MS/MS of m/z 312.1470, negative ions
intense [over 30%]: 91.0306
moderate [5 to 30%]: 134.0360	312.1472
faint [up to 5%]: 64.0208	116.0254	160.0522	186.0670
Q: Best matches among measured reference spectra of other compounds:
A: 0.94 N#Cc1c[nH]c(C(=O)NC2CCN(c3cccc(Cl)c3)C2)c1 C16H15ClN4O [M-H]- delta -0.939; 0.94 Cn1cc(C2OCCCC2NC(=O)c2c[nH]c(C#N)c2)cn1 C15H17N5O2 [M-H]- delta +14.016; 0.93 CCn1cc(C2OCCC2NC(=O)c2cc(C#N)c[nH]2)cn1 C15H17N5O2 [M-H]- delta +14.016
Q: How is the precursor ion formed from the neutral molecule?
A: [M-H]-
Q: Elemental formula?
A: C16H19N5O2
Q: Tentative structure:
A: CCn1cc(C2OCCCC2NC(=O)c2cc(C#N)c[nH]2)cn1
Q: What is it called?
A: 4-cyano-N-[(2R,3S)-2-(1-ethyl-1H-pyrazol-4-yl)oxan-3-yl]-1H-pyrrole-2-carboxamide
Q: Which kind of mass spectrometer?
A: Bruker timsTOF Pro 2
Q: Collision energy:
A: 40 eV
Q: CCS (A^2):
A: 176.1
